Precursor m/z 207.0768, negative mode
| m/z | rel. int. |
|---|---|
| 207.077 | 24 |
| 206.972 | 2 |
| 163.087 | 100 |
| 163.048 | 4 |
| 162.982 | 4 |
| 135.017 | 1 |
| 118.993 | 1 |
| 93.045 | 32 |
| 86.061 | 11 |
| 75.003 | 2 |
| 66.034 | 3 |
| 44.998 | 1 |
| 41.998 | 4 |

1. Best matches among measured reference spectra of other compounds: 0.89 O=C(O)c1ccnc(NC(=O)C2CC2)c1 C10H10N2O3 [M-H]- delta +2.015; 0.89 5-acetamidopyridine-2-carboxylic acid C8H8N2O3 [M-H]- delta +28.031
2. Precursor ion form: [M-H]-
3. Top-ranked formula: C10H12N2O3
4. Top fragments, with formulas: 163.087 C9H11N2O-; 93.045 C5H5N2-; 86.061 C4H8NO-
5. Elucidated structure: CC(C)C(=O)Nc1cc(C(=O)O)ccn1
6. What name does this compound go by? 2-isobutyramidoisonicotinic acid
7. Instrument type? Orbitrap ID-X
8. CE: merged NCE 15/20/60
